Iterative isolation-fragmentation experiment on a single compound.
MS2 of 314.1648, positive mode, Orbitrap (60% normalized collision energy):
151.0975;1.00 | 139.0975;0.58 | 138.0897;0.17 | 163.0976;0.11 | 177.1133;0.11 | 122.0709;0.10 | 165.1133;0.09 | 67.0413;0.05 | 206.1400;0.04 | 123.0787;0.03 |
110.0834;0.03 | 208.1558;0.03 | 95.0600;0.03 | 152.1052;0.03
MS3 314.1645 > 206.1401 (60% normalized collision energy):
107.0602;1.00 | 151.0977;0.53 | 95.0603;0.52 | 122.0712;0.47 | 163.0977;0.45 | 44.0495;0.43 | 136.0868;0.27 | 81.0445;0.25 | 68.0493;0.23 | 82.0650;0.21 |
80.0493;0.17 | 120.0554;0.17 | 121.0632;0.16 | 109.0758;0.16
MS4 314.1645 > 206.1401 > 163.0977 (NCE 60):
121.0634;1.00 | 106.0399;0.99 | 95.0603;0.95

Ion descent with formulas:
C13H24N5O2S+ -(C3H8O2S)-> C10H16N5+ -(C2H5N)-> C8H11N4+
1. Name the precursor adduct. [M+H]+
2. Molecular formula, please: C13H23N5O2S
3. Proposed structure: CCCS(=O)(=O)N1CCN(c2cc(N(C)C)cnn2)CC1
